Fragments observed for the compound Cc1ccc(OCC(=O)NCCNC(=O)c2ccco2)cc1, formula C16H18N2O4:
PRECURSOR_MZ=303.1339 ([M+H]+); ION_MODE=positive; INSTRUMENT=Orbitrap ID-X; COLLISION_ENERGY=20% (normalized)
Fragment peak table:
[95.0127 2] C5H3O2+;
[99.0549 4] C4H7N2O+;
[121.0645 6] C8H9O+;
[127.0498 4] C5H7N2O2+;
[137.0706 21] C7H9N2O+;
[138.0546 100] C7H8NO2+;
[167.0812 16] C8H11N2O2+;
[177.0657 5] C9H9N2O2+;
[191.1176 24] C11H15N2O+;
[192.1016 57] C11H14NO2+;
[208.0866 2];
[285.1235 37] C16H17N2O3+;
[303.1340 28] C16H19N2O4+
